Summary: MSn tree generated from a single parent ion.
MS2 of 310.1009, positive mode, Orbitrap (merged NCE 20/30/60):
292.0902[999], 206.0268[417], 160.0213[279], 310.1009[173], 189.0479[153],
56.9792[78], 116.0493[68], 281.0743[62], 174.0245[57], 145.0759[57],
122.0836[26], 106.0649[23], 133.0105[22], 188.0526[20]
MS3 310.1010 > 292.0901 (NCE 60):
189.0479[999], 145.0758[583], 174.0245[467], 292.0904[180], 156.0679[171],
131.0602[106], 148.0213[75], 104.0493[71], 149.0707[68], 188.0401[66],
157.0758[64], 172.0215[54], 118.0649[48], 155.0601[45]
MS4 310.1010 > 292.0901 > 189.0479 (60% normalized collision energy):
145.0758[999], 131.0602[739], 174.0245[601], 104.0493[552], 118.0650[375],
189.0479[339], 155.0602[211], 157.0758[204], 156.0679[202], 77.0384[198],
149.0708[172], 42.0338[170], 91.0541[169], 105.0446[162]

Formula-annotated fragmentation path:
C17H16N3OS+ -(H2O)-> C17H14N3S+ -(C7H5N)-> C10H9N2S+
- So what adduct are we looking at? [M+H-H2O]+
- Best-fit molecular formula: C17H17N3O2S
- SMILES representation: Cn1cccc1C(O)CNC(=O)c1csc(-c2ccccc2)n1
